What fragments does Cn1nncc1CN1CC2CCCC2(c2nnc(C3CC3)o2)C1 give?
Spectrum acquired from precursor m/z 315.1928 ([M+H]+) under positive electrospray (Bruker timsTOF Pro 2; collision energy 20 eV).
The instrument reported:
strong (>30%): 232.145 [C13H18N3O+] 287.187
medium (5-30%): 97.077 111.092 191.118 [C11H15N2O+] 315.193 [C16H23N6O+]
weak (<5%): 83.073 122.097 [C8H12N+] 177.139 [C11H17N2+]
